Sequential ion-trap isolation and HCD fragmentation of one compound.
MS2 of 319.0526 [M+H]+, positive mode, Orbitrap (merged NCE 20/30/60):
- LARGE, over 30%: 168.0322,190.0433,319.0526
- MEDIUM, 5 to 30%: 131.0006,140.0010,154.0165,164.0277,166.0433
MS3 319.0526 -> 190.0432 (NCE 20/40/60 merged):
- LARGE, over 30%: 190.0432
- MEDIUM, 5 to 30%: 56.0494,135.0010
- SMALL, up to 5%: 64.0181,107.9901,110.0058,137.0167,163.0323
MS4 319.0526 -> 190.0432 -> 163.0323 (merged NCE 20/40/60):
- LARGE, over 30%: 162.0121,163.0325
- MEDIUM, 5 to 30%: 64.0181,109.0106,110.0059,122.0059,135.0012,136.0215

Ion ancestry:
C13H12ClN6S+ -(C4H4ClN3)-> C9H8N3S+ -(CHN)-> C8H7N2S+
FORMULA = C13H11ClN6S
SMILES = Clc1cnc(NC2CN(c3ncnc4ccsc34)C2)nc1
NAME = 5-chloro-N-(1-{thieno[3,2-d]pyrimidin-4-yl}azetidin-3-yl)pyrimidin-2-amine
